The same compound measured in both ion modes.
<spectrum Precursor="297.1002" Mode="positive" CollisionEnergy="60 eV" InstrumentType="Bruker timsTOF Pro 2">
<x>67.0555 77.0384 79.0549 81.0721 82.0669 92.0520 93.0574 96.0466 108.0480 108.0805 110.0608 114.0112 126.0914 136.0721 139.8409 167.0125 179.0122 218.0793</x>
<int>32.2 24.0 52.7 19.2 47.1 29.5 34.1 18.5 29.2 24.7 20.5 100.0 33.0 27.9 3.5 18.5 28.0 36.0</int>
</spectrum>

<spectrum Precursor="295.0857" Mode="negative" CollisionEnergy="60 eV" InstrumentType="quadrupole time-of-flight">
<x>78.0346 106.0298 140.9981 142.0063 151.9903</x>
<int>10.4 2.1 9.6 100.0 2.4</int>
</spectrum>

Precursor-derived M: 296.0929 from 297.1002 as [M+H]+; 296.0930 from 295.0857 as [M-H]-.
1. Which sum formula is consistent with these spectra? C14H17ClN2O3
2. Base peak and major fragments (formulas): from the [M+H]+ precursor, 218.0793 C12H12NO3+, 114.0112 C5H5ClN+, 93.0574 C6H7N+, 82.0669 C5H8N+, 79.0549 C6H7+
3. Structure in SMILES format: CCC1CC(C(=O)Nc2cccc(Cl)c2O)CC(=O)N1
4. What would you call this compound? N-(3-chloro-2-hydroxyphenyl)-2-ethyl-6-oxopiperidine-4-carboxamide
